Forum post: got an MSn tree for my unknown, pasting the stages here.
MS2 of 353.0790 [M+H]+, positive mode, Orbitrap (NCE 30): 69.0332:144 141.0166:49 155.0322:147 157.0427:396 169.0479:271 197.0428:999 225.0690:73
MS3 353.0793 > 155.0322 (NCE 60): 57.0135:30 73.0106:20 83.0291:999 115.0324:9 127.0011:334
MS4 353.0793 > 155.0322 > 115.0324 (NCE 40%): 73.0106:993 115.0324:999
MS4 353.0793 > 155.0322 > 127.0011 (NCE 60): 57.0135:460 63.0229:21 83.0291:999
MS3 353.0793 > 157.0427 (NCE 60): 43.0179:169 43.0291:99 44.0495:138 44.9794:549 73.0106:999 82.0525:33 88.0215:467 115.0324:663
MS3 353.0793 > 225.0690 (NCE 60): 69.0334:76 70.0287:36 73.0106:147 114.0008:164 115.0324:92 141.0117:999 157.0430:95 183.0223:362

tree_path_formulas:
C16H18FN2O2S2+ -(C8H10N2O2S)-> C8H8FS+ -(C2H4)-> C6H4FS+
C16H18FN2O2S2+ -(C10H9FOS)-> C6H9N2OS+
C16H18FN2O2S2+ -(C6H5FS)-> C10H13N2O2S+
Which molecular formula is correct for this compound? C16H17FN2O2S2
Structure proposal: C(C)(=O)c1sc(NC(=O)CCCSc2ccc(F)cc2)nc1C
